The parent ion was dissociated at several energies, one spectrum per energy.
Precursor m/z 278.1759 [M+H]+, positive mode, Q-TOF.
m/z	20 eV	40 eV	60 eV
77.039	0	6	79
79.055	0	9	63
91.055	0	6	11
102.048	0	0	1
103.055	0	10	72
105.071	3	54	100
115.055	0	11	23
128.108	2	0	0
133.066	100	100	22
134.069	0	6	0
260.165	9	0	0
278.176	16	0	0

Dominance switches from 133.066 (C9H9O+) to 105.071 (C8H9+) across the collision energy range.
1. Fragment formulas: 133.066 C9H9O+; 115.055 C9H7+; 105.071 C8H9+; 103.055 C8H7+; 91.055 C7H7+; 79.055 C6H7+; 77.039 C6H5+
2. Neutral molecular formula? C16H23NO3
3. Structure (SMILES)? CCc1ccccc1C(=O)NCC(CO)C1CCOC1
4. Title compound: 2-ethyl-N-[3-hydroxy-2-(oxolan-3-yl)propyl]benzamide
